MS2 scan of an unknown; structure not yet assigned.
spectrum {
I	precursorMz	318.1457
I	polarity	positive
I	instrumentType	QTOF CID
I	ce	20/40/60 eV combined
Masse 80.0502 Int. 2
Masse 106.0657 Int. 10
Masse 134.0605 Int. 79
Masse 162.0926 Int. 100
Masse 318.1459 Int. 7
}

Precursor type [M+H]+; M(neutral) = 318.1457 - 1.0073 = 317.1384 Da.
Accurate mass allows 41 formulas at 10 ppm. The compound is C16H19N3O4 (+2.7 ppm, 9 rings plus double bonds).
Candidate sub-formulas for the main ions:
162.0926 C10H12NO+, loss of C6H8N2O3
134.0605 C8H8NO+, loss of C8H12N2O3
106.0657 C7H8N+, loss of C9H12N2O4
Rough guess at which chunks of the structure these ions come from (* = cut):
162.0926 *C1CCCOC1c1ccncc1
134.0605 *CCOC(*)c1ccncc1
Identified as COCc1cc(C(=O)NC2CCCOC2c2ccncc2)no1 (molecular formula C16H19N3O4).
Similar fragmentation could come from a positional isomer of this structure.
